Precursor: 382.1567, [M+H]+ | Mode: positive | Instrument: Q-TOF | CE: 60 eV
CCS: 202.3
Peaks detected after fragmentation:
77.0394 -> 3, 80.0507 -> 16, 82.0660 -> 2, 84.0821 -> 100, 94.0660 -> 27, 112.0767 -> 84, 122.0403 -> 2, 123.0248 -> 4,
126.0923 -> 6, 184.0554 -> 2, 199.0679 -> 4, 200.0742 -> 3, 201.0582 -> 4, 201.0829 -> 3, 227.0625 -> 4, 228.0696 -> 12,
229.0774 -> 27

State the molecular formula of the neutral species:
C21H20FN3O3
SMILES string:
CC(=O)N1CCC(C(=O)Nc2ccc3nc(-c4ccc(F)cc4)oc3c2)CC1
